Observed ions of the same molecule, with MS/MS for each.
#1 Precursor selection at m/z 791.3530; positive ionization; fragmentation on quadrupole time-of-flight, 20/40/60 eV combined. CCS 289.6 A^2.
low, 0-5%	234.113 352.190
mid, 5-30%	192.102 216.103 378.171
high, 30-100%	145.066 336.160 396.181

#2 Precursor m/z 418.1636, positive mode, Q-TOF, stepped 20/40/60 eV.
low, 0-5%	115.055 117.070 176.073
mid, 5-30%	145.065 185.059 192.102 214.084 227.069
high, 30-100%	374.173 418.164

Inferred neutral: 395.1729 from 791.3530 as [2M+H]+, 395.1744 from 418.1636 as [M+Na]+
{"formula": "C23H25NO5", "fragments": "from the [M+Na]+ precursor, 374.173 C22H25NNaO3+; 227.069 C12H12NaO3+; 214.084 C11H13NNaO2+; 192.102 C11H14NO2+; 145.065 C10H9O+", "smiles": "COc1cc2c(cc1OC)C(CC(=O)O)N(C(=O)c1ccc3c(c1)CCC3)CC2"}
